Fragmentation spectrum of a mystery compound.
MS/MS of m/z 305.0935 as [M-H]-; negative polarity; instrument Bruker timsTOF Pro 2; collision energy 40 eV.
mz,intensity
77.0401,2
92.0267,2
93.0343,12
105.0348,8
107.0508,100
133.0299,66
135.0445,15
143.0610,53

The [M-H]- assignment implies a neutral mass of 305.0935 + 1.0073 = 306.1008 Da.
Accurate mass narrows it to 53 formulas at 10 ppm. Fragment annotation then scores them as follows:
C18H14N2O3 +1.1 ppm, 100%
C11H14N8OS -1.1 ppm, 100%
C8H12F2N8O3 +2.4 ppm, 100%
Tied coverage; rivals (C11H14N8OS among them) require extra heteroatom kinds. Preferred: C18H14N2O3, +1.1 ppm, RDBE 13.
MS2 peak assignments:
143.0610 C9H7N2-, loss of C9H6O3
135.0445 C8H7O2-, loss of C10H6N2O
133.0299 C8H5O2-, loss of C10H8N2O
107.0508 C7H7O-, loss of C11H6N2O2
105.0348 C7H5O-, loss of C11H8N2O2
93.0343 C6H5O-, loss of C12H8N2O2
Substructure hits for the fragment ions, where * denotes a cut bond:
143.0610 *Nc1ccc2ncccc2c1
135.0445 *Cc1ccc2c(c1)OCO2
133.0299 *Cc1ccc2c(c1)OCO2
The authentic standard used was 2-(1,3-dioxaindan-5-yl)-N-(quinolin-6-yl)acetamide, C18H14N2O3, SMILES c12ccc(CC(=O)Nc3ccc4ncccc4c3)cc1OCO2.
